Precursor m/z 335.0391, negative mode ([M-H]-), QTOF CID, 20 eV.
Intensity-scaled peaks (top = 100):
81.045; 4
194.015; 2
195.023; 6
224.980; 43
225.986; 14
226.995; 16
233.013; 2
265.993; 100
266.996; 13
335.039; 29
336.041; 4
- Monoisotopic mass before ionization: 336.0463
- Molecular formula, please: C12H12N6O2S2
- Assign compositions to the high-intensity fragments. 265.993 C9H6N4O2S2-, 226.995 C8H7N2O2S2-, 224.980 C8H5N2O2S2-
- Inferred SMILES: C=CCn1nnnc1SCC1=Nc2ccccc2S(=O)(=O)N1
